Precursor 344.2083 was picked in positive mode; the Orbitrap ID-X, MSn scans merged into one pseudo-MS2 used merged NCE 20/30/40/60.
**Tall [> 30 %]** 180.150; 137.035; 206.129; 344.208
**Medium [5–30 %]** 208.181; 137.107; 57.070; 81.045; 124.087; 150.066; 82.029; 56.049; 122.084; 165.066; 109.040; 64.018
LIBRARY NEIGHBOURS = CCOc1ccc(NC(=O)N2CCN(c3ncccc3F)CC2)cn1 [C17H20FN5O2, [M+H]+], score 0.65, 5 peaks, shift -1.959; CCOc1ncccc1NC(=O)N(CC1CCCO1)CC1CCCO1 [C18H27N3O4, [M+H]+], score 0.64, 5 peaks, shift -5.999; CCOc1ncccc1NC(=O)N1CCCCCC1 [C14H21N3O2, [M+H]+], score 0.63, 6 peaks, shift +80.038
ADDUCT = [M+H]+
FORMULA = C18H25N5O2
FRAGMENTS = 206.129 C11H16N3O+, 180.150 C10H18N3+, 137.035 C6H5N2O2+
DIAGNOSTIC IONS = 57.070 = butyl cation
SMILES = c1c(C(C)(C)C)nn2c1CN(C(=O)Nc1cccnc1OCC)CC2
